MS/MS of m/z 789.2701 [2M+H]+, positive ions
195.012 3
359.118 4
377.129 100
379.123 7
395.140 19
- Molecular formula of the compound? C17H22N4O5S
- MS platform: Bruker timsTOF Pro 2
- Energy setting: 60 eV
- Collision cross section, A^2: 256.7
